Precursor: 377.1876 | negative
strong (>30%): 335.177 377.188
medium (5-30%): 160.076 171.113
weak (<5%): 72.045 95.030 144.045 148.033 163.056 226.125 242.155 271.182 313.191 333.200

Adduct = [M-H]-
Formula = C20H27FN2O4
Fragments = 335.177 C18H24FN2O3-; 313.191 C19H25N2O2-; 171.113 C8H15N2O2-; 163.056 C10H8FO-; 160.076 C10H10NO-; 144.045 C9H6NO-
Groups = carboxylic acid; amide; benzene ring; aryl fluoride
Smiles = C1(N(CC(=O)O)C(C)=O)CCCN(C(=O)CC(C)c2ccccc2F)CC1
Instrument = Bruker timsTOF Pro 2
Collision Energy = stepped 20/40/60 eV
Ccs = 198.2
